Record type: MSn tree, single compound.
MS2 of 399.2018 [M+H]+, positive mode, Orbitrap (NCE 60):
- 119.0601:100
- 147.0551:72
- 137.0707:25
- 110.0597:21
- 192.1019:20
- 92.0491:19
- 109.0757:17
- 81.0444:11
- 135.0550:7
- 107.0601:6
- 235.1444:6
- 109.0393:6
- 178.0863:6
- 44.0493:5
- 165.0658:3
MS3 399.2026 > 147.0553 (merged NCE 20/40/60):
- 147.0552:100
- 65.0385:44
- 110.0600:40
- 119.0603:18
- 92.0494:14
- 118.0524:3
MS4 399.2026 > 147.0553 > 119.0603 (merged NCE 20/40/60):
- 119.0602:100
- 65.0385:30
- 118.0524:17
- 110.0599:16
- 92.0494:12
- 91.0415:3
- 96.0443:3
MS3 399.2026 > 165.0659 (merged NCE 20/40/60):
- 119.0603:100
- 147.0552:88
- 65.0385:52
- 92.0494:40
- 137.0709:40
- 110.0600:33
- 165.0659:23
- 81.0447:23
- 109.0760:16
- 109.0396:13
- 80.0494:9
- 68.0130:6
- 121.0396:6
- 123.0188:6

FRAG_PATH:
C21H27N4O4+ -(C13H20N2O3)-> C8H7N2O+ -(CO)-> C7H7N2+
C21H27N4O4+ -(C13H18N2O2)-> C8H9N2O2+
{"formula": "C21H26N4O4", "smiles": "c1cc(N2CCN(C(=O)c3cn[nH]c3C3CCCO3)C(C)C2)ccc1C(=O)OC"}
